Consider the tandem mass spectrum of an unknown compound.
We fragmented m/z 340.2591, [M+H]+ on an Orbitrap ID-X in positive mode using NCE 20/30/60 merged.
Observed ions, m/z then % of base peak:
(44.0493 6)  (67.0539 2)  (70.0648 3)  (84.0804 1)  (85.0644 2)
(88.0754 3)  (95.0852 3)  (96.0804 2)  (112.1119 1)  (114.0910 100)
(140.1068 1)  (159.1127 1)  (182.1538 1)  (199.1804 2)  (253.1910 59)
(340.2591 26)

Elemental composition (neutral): C18H33N3O3. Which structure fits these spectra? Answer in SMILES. O=C(CN1CCCC1CO)NCC1(N2CCOCC2)CCCCC1.
